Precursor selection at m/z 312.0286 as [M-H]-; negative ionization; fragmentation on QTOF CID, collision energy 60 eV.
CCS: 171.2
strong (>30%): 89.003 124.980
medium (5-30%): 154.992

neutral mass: 313.0353
formula: C13H12ClNO6
fragments: 154.992 C7H4ClO2-; 124.980 C6H2ClO-; 89.003 C6HO-
smiles: O=C(O)C1COCCN1C(=O)c1cc(Cl)c2c(c1)OCO2
